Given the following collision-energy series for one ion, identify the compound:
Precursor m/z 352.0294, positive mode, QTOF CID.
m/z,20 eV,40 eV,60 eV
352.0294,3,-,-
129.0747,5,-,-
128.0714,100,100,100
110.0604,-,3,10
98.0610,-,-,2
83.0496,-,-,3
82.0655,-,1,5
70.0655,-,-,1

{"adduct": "[M+H]+", "fragments": "128.0714 C6H10NO2+", "formula": "C14H14BrN3O3", "smiles": "c1(-c2cccc(Br)c2)noc(CN2CCC(C(=O)O)C2)n1"}
